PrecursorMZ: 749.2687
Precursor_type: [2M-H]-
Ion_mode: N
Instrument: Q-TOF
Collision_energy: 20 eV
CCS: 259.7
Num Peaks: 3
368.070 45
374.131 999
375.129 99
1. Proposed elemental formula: C17H21N5O3S
